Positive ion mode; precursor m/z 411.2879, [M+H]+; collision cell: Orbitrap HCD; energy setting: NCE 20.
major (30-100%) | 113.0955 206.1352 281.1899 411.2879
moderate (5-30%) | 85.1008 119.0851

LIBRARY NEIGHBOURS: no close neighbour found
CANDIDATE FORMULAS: C21H39N4O2P (-1.1 ppm), C21H43ClO5 (+1.8 ppm), C19H39FN2O6 (+3.4 ppm), C27H38O3 (-3.6 ppm), C15H38N8O3S (+4.5 ppm); 19 CHNOPSFCl formulas within 5 ppm
FORMULA: C27H38O3
FRAGMENTS: 281.1899 C20H25O+, 119.0851 C9H11+, 113.0955 C7H13O+, 85.1008 C6H13+
SMILES: C#CC1(OC(=O)CCCCCC)CCC2C3CCC4=CC(=O)CCC4C3CCC21C
NAME: norethisteroneenanthate
